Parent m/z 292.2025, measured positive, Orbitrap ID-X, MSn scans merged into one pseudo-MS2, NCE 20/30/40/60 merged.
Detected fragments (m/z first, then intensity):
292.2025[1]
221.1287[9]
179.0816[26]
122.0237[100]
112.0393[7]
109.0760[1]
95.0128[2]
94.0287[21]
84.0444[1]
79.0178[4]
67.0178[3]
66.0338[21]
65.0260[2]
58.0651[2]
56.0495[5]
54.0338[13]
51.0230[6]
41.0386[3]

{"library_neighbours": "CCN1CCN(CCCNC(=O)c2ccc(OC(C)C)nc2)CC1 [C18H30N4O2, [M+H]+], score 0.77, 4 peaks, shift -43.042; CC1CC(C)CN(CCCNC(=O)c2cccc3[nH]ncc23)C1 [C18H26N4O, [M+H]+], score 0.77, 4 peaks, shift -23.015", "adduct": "[M+H]+", "neutral_mass": "291.1947", "formula": "C16H25N3O2", "precursor_ion": "C16H26N3O2+", "smiles": "c1cc(OC(C)C)ncc1C(=O)NCC(C)N(C)C1CC1"}
